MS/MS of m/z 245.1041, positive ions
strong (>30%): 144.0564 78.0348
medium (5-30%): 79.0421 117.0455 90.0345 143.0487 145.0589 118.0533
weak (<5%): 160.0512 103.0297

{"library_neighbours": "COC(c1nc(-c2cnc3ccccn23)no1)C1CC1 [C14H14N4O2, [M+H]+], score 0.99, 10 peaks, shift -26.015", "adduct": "[M+H]+", "candidate_formulas": "C9H13FN4O3 (-1.4 ppm), C12H12N4O2 (+3.3 ppm), C7H13ClN8 (+6.8 ppm); 16 CHNOPSFCl formulas within 10 ppm", "formula": "C12H12N4O2", "fragments": "118.0533 C7H6N2+; 117.0455 C7H5N2+", "name": "3-{imidazo[1,2-a]pyridin-3-yl}-5-(1-methoxyethyl)-1,2,4-oxadiazole", "smiles": "COC(C)c1nc(-c2cnc3ccccn23)no1", "instrument": "Bruker timsTOF Pro 2", "collision_energy": "60 eV", "ccs": "155.2"}
